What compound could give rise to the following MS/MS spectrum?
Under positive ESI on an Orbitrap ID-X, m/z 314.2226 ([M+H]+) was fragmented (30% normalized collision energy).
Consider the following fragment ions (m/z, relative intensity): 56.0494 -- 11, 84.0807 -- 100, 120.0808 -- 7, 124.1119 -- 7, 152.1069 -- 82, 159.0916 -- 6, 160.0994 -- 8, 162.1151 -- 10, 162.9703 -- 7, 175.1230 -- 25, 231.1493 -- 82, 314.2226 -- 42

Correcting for [M+H]+, the parent compound comes out at 314.2226 - 1.0073 = 313.2153 Da.
How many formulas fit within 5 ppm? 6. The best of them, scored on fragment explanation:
C19H27N3O -0.3 ppm, 98%
C9H25F2N9O +1.0 ppm, 68%
C16H28FN3O2 -3.9 ppm, 63%
C12H24FN9 +4.6 ppm, 49%
Fragments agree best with C19H27N3O, which has 8 rings plus double bonds and a -0.3 ppm error.
Top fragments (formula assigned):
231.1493 C14H19N2O+, loss of C5H9N
175.1230 C11H15N2+, loss of C8H13NO
152.1069 C9H14NO+, loss of C10H14N2
84.0807 C5H10N+, loss of C14H18N2O; tetrahydropyridinium (piperidine type)
56.0494 C3H6N+, loss of C16H22N2O
Substructures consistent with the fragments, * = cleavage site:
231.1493 *OCC#CCN1CCN(c2ccccc2)CC1
175.1230 *CN1CCN(c2ccccc2)CC1
152.1069 *CC#CCOC1CCNCC1
84.0807 *C1CCNCC1
The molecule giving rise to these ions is C(#CCN1CCN(c2ccccc2)CC1)COC1CCNCC1 (C19H27N3O).
